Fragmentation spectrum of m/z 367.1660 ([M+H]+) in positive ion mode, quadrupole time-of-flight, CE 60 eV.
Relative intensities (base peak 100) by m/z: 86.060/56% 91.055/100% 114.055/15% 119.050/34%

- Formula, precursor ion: C21H23N2O4+
- Key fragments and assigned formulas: 119.050 C8H7O+; 114.055 C5H8NO2+; 91.055 C7H7+; 86.060 C4H8NO+
- Marker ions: 91.055 = benzyl/tropylium
- Elemental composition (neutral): C21H22N2O4
- Suggested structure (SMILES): O=C(CCCC(=O)NC1COc2ccccc21)NC1COc2ccccc21
